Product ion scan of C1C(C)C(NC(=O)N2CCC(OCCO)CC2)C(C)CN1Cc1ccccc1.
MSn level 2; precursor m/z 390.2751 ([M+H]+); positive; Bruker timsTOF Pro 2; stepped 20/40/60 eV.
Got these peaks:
84.0817; 6.5 (C5H10N+) / 91.0548; 75.8 (C7H7+) / 110.0609; 2.7 (C6H8NO+) / 128.0714; 4.0 (C6H10NO2+)
146.1183; 5.4 (C7H16NO2+) / 153.1031; 2.6 (C8H13N2O+) / 202.1598; 12.8 (C14H20N+) / 245.1657; 84.9 (C15H21N2O+)
390.2761; 100.0 (C22H36N3O3+)
